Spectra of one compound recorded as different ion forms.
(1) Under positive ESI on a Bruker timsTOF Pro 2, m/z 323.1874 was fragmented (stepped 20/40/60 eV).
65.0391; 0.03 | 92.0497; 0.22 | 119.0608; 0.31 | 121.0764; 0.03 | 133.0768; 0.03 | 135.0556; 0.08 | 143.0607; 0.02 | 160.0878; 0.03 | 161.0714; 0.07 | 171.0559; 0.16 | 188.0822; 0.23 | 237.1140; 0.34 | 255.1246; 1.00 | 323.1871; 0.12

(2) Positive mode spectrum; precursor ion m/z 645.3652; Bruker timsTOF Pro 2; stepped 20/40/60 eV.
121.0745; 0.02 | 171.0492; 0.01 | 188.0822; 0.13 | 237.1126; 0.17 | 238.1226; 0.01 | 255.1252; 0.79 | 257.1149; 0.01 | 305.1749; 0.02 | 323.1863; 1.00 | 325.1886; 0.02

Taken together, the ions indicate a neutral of 322.1801 from 323.1874 as [M+H]+, 322.1790 from 645.3652 as [2M+H]+.
- Molecular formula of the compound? C19H22N4O
- Peak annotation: from the [2M+H]+ precursor, 323.1863 C19H23N4O+, 255.1252 C14H15N4O+, 237.1126 C14H13N4+
- What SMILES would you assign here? O=C(Nc1cccc(NC2CCCC2)c1)c1ccnc(C2CC2)n1
